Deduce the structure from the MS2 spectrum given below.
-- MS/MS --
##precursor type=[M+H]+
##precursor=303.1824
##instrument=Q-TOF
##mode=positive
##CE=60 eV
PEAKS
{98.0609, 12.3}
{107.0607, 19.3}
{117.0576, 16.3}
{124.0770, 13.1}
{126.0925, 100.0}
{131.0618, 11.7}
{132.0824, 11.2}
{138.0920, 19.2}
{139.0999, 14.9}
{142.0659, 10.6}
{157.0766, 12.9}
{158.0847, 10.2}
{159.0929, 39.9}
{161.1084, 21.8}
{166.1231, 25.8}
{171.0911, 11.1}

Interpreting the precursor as [M+H]+ gives M = 303.1824 - 1.0073, i.e. 302.1751 Da.
10 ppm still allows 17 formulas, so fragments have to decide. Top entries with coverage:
C13H23FN4O3 -1.0 ppm, 73%
C14H27N2O3P -2.7 ppm, 66%
C16H22N4O2 +2.8 ppm, 100%
C9H19FN10O +7.9 ppm, 100%
Rather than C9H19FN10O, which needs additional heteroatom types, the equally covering C16H22N4O2 is selected (+2.8 ppm, RDBE 8).
Subformula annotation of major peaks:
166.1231 C10H16NO+, loss of C6H7N3O
161.1084 C10H13N2+, loss of C6H10N2O2
159.0929 C10H11N2+, loss of C6H12N2O2
126.0925 C7H12NO+, loss of C9H11N3O
107.0607 C6H7N2+, loss of C10H16N2O2
Possible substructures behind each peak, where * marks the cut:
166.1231 *CCC(CC*)C(=O)N1CCCC1
161.1084 *c1cc(N2CCC(*)CC2)ccn1
159.0929 *c1cc(N2CCC(*)CC2)ccn1
Pretty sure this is NC(=O)c1cc(N2CCC(C(=O)N3CCCC3)CC2)ccn1 - formula checks out as C16H22N4O2.
